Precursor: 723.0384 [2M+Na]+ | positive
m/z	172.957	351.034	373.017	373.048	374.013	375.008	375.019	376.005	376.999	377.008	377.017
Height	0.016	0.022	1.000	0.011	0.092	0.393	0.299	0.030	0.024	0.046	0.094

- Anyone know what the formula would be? C13H16Cl2N2O3S
- Give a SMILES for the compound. CS(=O)(=O)N1CCCN(C(=O)c2cccc(Cl)c2Cl)CC1
- MS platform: Bruker timsTOF Pro 2
- Collision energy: stepped 20/40/60 eV
- Collision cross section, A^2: 244.8
